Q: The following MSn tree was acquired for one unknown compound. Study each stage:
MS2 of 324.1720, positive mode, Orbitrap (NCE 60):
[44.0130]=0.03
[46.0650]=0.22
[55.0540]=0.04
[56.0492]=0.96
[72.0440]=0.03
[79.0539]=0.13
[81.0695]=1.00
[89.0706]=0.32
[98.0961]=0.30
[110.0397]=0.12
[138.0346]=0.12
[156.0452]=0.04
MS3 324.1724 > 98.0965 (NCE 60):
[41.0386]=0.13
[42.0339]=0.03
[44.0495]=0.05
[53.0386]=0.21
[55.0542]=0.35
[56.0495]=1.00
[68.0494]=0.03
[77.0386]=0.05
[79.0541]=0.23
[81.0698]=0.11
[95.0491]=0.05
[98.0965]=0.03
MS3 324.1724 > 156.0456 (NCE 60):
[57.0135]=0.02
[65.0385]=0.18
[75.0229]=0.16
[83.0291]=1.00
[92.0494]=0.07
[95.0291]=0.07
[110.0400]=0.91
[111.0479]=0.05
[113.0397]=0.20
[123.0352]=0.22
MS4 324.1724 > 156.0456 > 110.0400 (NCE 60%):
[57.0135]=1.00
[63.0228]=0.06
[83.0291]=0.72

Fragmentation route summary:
C16H23FN3O3+ -(C10H11FN2O3)-> C6H12N+
C16H23FN3O3+ -(C9H16N2O)-> C7H7FNO2+ -(CH2O2)-> C6H5FN+
Ionized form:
[M+H]+
Formula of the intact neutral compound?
C16H22FN3O3
Compound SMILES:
N(C(=O)OC1CCCC(NC(=O)NCC)C1)c1ccc(F)cc1
